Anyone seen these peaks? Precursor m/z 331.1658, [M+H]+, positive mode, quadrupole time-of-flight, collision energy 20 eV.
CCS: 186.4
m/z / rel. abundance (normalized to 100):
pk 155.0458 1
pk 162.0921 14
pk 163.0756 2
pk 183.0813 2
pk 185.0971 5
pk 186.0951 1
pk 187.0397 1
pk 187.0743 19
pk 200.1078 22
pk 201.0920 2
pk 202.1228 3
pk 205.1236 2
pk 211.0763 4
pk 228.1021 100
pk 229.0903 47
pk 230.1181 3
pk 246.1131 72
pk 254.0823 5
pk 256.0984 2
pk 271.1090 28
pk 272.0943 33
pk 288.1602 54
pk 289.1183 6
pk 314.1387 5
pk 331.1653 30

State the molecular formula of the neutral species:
C18H22N2O4
Annotated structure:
C1(c2ccc(OCC=C)cc2)NC(=O)NC(C)=C1C(=O)OC(C)C
